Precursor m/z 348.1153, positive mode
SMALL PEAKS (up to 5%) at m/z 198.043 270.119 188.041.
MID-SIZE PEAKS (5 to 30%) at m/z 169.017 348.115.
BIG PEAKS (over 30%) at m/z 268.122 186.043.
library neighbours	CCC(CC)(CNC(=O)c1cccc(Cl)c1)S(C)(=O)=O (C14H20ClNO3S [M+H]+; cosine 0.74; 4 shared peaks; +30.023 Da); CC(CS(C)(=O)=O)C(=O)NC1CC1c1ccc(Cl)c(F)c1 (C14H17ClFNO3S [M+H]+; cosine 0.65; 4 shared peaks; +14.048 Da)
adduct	[M+H]+
candidate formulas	C17H15F2N3O3 (-0.4 ppm), C10H15F2N9OS (-2.3 ppm), C14H22ClN3O3S (+2.8 ppm), C13H24Cl2FNO4 (+4.0 ppm), C8H23ClN7O2PS (+5.8 ppm); 84 CHNOPSFCl formulas within 10 ppm
formula	C14H22ClN3O3S
precursor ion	C14H23ClN3O3S+
smiles	CS(=O)(=O)C(CC)(CC)CNC(=O)c1[nH]nc(C2CC2)c1Cl
instrument	Bruker timsTOF Pro 2
collision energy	20 eV
ccs	178.6
